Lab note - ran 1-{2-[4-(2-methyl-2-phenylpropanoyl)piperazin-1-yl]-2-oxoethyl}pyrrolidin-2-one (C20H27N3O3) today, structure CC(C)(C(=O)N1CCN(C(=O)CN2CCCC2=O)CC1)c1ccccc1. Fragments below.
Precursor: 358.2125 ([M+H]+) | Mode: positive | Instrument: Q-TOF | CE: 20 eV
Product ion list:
98.060	22
119.086	43
126.055	64
212.140	100
233.165	7
358.213	29
